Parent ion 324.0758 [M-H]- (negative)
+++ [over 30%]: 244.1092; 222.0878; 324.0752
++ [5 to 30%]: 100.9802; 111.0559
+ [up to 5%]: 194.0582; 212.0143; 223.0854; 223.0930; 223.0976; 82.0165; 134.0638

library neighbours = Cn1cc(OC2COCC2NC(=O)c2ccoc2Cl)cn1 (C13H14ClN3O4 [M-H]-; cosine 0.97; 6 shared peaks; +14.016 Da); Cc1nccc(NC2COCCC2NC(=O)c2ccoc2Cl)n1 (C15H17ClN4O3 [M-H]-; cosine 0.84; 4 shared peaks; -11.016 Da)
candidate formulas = C14H16ClN3O4 (+0.4 ppm), C8H18ClF2N3O6 (-6.6 ppm), C13H13F2N5OS (+6.7 ppm); 65 CHNOPSFCl formulas within 10 ppm
formula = C14H16ClN3O4
precursor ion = C14H15ClN3O4-
fragments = 244.1092 C13H14N3O2-, 222.0878 C10H12N3O3-, 111.0559 C5H7N2O-, 100.9802 C4H2ClO-
smiles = CCn1cc(OC2COCC2NC(=O)c2ccoc2Cl)cn1
instrument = Bruker timsTOF Pro 2
collision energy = 20 eV
ccs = 169.2
